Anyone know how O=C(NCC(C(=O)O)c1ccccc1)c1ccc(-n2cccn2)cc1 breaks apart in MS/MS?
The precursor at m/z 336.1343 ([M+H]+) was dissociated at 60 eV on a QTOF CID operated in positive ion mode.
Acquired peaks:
mz,intensity,formula
116.0499,100,C8H6N+
143.0609,93,C9H7N2+
171.0561,63,C10H7N2O+
142.0531,47,C9H6N2+
117.0468,43,
89.0389,21,C7H5+
115.0544,12,C9H7+
90.0340,7,C6H4N+
103.0543,5,C8H7+
102.0342,3,C7H4N+
77.0391,2,C6H5+
CCS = 180.9
